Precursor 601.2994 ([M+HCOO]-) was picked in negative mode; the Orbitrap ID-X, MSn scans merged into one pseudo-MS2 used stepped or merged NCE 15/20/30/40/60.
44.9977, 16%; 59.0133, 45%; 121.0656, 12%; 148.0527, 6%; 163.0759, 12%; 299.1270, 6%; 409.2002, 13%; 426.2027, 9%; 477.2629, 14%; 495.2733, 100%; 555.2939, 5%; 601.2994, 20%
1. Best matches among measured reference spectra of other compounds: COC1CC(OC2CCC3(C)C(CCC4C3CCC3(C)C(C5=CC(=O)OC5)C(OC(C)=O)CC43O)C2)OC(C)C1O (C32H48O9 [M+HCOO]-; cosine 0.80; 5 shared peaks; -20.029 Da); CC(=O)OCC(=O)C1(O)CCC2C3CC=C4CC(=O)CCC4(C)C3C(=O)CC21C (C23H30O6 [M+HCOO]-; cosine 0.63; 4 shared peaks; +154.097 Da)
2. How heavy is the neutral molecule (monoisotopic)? 556.3036
3. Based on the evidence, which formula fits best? C32H44O8
4. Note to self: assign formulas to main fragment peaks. 495.2733 C30H39O6-; 477.2629 C30H37O5-; 409.2002 C25H29O5-; 59.0133 C2H3O2-; 44.9977 CHO2-
5. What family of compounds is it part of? Lipids and lipid-like molecules > Steroids and steroid derivatives > Cucurbitacins
6. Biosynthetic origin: Terpenoids / Triterpenoids / Cucurbitane triterpenoids
7. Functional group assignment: ester; ketone; alcohol; steroid-type tetracycle
8. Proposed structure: O(C(C)=O)C(C)(C)C=CC(=O)C(C)(O)C1C(O)CC2(C)C3CC=C4C(C=C(O)C(=O)C4(C)C)C3(C)C(=O)CC12C
9. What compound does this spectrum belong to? Cucurbitacin E
